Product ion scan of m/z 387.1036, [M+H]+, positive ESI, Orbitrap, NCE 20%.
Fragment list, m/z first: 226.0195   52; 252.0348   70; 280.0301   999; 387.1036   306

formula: C19H19ClN4OS
groups: amide, thioether, benzene ring, aryl chloride
smiles: Cc1ccc(NC(=O)C(C)Sc2nnc(C)n2-c2cccc(Cl)c2)cc1
